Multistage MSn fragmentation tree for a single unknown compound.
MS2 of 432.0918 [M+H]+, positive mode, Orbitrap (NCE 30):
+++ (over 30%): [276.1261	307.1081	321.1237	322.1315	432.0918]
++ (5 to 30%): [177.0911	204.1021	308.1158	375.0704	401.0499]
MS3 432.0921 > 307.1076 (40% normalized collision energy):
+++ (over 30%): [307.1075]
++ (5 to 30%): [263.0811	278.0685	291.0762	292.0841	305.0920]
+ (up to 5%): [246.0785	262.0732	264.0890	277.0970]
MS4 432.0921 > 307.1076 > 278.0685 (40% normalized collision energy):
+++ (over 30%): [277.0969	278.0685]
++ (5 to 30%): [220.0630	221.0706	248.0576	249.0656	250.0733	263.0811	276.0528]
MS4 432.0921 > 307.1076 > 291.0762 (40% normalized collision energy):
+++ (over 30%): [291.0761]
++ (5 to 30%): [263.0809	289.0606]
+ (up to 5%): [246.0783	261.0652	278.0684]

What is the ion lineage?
C20H23BrN3O3+ -(C2H8BrN)-> C18H15N2O3+ -(C2H5)-> C16H10N2O3+
C20H23BrN3O3+ -(C2H8BrN)-> C18H15N2O3+ -(CH4)-> C17H11N2O3+
Molecular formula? C20H22BrN3O3
Inferred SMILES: CNC(=O)N1N=C(c2ccc(Br)cc2)c2cc(OC)c(OC)cc2CC1C
